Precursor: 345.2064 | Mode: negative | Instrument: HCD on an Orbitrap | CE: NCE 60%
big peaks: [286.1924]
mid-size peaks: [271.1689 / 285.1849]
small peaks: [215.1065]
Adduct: [M-H]-
Molecular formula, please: C21H30O4
Which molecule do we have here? 12-O-Methylcarnosic acid
Translate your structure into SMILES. COc1c(C(C)C)cc2c(c1O)C1(C(=O)O)CCCC(C)(C)C1CC2
